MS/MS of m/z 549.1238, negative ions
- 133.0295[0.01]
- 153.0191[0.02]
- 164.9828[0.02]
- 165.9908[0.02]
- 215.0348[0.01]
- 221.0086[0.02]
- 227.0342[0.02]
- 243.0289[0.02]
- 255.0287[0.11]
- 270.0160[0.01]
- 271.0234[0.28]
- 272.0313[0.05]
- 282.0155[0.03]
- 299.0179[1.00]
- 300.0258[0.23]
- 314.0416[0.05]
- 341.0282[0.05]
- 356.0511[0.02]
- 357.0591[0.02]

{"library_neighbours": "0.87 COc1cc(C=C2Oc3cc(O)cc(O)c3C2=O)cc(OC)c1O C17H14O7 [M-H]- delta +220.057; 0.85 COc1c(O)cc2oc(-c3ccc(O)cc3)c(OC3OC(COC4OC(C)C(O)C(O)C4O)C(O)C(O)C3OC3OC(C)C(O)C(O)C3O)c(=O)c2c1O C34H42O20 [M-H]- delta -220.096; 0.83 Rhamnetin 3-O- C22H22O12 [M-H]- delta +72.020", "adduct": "[M+HCOO]-", "neutral_mass": "504.1268", "formula": "C24H24O12", "fragments": "341.0282 C17H9O8-, 300.0258 C15H8O7-, 299.0179 C15H7O7-, 272.0313 C14H8O6-, 271.0234 C14H7O6-", "class": "Flavonoids / Flavonoid glycosides", "smiles": "COc1cc(O)c2c(=O)c(OC3OC(C)C(O)C(O)C3O)c(-c3ccc(O)cc3)oc2c1OC(C)=O", "instrument": "Orbitrap ID-X", "collision_energy": "NCE 60%"}
